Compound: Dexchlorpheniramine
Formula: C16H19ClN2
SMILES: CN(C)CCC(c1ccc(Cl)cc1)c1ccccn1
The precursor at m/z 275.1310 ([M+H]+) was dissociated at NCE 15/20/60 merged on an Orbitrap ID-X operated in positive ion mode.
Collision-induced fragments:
118.065 5 C8H8N+
125.015 5 C7H6Cl+
167.073 47 C12H9N+
180.081 4 C13H10N+
201.034 7 C12H8ClN+
202.042 6 C12H9ClN+
230.074 100 C14H13ClN+
275.132 9 C16H20ClN2+
